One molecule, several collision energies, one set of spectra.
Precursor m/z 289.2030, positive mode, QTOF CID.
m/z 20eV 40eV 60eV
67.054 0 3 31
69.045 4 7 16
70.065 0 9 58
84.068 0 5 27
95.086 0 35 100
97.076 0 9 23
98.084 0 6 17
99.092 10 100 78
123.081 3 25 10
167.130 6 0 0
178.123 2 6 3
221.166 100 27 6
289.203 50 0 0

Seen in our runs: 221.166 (C13H21N2O+) tops the low-energy scan, 95.086 (C7H11+) tops the high-energy scan.
{"adduct": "[M+H]+", "formula": "C16H24N4O", "smiles": "CN1CCN(C(=O)CC2=CCCCC2)CC1c1ncc[nH]1", "name": "2-(cyclohex-1-en-1-yl)-1-[3-(1H-imidazol-2-yl)-4-methylpiperazin-1-yl]ethan-1-one"}
